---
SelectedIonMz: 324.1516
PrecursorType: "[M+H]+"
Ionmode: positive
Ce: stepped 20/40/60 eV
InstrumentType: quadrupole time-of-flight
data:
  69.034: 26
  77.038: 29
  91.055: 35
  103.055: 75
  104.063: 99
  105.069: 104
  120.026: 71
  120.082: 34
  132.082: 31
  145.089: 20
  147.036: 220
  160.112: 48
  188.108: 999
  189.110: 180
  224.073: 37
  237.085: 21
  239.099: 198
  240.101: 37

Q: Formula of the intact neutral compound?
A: C19H18FN3O
Q: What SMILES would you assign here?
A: N#Cc1cc(F)ccc1NCc1ccc(CN2CCCC2=O)cc1
